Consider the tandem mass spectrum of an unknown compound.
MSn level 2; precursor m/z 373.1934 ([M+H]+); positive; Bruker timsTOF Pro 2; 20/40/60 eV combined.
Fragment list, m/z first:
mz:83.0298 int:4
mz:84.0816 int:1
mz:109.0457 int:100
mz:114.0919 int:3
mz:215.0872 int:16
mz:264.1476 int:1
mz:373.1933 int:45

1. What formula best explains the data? C21H25FN2O3
2. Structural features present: amide, tertiary amine, benzene ring, morpholine, aryl fluoride
3. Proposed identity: 4-ethyl-N-({4-[(3-fluorophenyl)methoxy]phenyl}methyl)morpholine-2-carboxamide
4. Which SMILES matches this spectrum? CCN1CCOC(C(=O)NCc2ccc(OCc3cccc(F)c3)cc2)C1
